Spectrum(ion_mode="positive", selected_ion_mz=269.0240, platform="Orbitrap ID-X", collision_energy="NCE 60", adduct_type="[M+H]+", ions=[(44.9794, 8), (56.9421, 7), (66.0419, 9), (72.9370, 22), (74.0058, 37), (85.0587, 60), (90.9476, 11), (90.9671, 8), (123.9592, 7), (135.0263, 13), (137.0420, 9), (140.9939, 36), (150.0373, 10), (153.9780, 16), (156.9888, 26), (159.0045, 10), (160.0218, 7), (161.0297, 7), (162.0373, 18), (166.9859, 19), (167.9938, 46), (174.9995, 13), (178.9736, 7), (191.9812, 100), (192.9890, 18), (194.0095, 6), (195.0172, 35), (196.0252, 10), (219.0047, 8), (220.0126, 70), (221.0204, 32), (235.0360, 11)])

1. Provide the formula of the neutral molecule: C11H12N2S3
2. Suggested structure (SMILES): CSc1nc2sc3c(c2c(=S)[nH]1)CCCC3
